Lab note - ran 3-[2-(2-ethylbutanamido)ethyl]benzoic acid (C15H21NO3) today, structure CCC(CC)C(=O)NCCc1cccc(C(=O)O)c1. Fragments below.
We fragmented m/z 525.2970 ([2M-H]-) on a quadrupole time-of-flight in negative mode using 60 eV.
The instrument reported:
114.092 100
262.145 36
91.054 32
218.155 19
86.060 16
98.060 3
202.124 3
135.045 3
CCS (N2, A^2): 225.9
